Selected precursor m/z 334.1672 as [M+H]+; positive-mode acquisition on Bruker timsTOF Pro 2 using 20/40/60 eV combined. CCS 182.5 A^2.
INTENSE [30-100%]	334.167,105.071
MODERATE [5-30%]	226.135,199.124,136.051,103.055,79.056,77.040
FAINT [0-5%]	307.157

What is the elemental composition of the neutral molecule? C19H19N5O
Annotation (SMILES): O=C(c1ccnnc1)N1CCc2c(ncn2CCc2ccccc2)C1
